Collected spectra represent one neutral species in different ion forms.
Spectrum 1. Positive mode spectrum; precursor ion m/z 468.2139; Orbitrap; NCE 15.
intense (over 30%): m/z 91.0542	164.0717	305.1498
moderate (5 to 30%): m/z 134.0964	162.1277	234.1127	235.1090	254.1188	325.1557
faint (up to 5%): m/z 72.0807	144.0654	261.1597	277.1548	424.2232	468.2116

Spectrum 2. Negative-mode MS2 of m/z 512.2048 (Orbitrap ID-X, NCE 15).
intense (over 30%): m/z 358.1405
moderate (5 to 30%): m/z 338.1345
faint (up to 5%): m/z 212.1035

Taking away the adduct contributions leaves 467.2066 from 468.2139 as [M+H]+; 467.2066 from 512.2048 as [M+HCOO]-.
{"formula": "C22H30FN3O7", "fragments": "from the [M+HCOO]- precursor, 358.1405 C18H20N3O5-, 338.1345 C15H20N3O6-", "smiles": "COC(=O)CC(NC(=O)C(C)NC(=O)C(NC(=O)OCc1ccccc1)C(C)C)C(=O)CF"}
